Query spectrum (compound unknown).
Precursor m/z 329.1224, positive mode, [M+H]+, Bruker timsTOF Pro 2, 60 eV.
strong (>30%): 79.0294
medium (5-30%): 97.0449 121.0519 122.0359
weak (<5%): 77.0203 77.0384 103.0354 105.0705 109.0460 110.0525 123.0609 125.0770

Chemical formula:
C14H15F3N4O2
Structure, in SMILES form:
O=c1onc(-c2ncccn2)n1CC1CCC(C(F)(F)F)CC1
